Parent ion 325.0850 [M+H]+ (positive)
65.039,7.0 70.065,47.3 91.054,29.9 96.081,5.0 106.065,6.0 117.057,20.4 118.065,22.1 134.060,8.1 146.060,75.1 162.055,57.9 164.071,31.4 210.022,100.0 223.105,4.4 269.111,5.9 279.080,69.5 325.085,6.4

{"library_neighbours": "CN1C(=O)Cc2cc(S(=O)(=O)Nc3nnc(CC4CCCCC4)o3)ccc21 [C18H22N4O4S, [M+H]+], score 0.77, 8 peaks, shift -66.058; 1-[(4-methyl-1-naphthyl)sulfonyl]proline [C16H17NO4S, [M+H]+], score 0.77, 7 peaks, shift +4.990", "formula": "C14H16N2O5S", "precursor_ion": "C14H17N2O5S+", "smiles": "CN1C(=O)Cc2cc(S(=O)(=O)N3CCCC3C(=O)O)ccc21", "instrument": "Orbitrap ID-X, MSn scans merged into one pseudo-MS2", "collision_energy": "stepped or merged NCE 15/20/40/60"}
